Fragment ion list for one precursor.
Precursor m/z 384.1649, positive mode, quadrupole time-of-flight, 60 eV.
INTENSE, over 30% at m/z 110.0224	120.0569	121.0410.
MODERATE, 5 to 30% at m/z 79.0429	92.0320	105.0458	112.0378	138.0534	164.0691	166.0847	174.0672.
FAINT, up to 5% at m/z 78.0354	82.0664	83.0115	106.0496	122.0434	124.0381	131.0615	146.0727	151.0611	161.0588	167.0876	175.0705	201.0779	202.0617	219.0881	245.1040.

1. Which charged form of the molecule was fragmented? [M+H]+
2. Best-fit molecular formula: C17H20F3N5O2
3. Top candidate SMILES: O=C(CCc1nc(-c2ccncc2)no1)NC1CCN(CC(F)(F)F)CC1
